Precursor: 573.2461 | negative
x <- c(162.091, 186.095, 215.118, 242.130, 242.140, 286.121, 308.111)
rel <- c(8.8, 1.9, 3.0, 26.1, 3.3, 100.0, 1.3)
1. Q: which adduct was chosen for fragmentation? [2M-H]-
2. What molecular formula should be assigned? C15H17N3O3
3. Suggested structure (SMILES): C(C)(C)c1cccc(C(=O)Nc2cnn(CC(=O)O)c2)c1
4. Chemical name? 2-{4-[3-(propan-2-yl)benzamido]-1H-pyrazol-1-yl}acetic acid
5. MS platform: Bruker timsTOF Pro 2
6. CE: stepped 20/40/60 eV
7. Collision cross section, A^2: 233.7
